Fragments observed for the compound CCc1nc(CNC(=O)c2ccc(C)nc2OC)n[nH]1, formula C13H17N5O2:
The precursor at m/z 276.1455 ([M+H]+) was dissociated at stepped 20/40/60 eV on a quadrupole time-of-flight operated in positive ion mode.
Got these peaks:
92.0501 17 C6H6N+
94.0658 3 C6H8N+
120.0450 7 C7H6NO+
150.0556 100 C8H8NO2+
276.1461 6 C13H18N5O2+
Collision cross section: 169.1
